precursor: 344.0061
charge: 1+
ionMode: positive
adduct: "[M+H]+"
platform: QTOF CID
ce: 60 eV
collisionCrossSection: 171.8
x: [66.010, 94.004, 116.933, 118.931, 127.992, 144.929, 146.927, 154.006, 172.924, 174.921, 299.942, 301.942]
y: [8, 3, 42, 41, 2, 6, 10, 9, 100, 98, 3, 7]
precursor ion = C12H15BrN3O2S+
fragments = 172.924 C5H2BrO2+, 144.929 C4H2BrO+, 116.933 C3H2Br+
formula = C12H14BrN3O2S
rdbe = 7
groups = amide, furan, aryl bromide
smiles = CCC(CC)c1nnc(NC(=O)c2ccc(Br)o2)s1
name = 5-bromo-N-[5-(pentan-3-yl)-1,3,4-thiadiazol-2-yl]furan-2-carboxamide
